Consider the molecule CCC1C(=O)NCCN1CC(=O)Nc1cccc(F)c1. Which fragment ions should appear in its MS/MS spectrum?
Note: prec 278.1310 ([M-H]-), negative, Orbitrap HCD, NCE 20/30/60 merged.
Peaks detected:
[110.0411,100]
[278.1316,58]
[150.0356,20]
[152.0521,19]
[90.0344,6]
[125.0722,4]
